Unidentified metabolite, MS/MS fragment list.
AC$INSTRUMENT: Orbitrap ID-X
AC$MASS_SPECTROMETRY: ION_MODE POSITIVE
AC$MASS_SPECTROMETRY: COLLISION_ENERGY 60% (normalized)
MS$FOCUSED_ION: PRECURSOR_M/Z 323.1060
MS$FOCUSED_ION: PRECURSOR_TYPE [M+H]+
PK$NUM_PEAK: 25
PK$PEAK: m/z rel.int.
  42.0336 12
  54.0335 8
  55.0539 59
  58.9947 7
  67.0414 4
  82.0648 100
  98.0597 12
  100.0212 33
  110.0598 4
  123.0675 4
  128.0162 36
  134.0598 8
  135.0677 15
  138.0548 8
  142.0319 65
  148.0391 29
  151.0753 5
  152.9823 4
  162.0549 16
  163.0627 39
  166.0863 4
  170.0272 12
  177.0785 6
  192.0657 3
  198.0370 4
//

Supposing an [M+H]+ ion, M works out to 323.1060 - 1.0073 = 322.0987 Da.
Candidate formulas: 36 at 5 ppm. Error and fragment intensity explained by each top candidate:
C15H18N2O4S 0.0 ppm, 99%
C10H19ClN6O2S +2.6 ppm, 89%
C9H19N6O3PS +3.2 ppm, 99%
Result: C15H18N2O4S (0.0 ppm, RDBE 8). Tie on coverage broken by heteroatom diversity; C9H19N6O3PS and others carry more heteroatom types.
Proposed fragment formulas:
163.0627 C9H9NO2+, loss of C6H10NO2S
162.0549 C9H8NO2+, loss of C6H11NO2S
148.0391 C8H6NO2+, loss of C7H13NO2S
142.0319 C6H8NOS+, loss of C9H11NO3
135.0677 C8H9NO+, loss of C7H10NO3S
128.0162 C5H6NOS+, loss of C10H13NO3
100.0212 C4H6NS+, loss of C11H13NO4
98.0597 C5H8NO+, loss of C10H11NO3S
42.0336 C2H4N+, loss of C13H15NO4S
Q: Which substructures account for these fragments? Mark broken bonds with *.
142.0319 *CSc1nc(C)c(C)o1
128.0162 *Sc1nc(C)c(C)o1
98.0597 *c1nc(C)c(C)o1
Identified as Cc1nc(SCC(=O)Nc2ccc(OC)c(OC)c2)oc1C (molecular formula C15H18N2O4S).
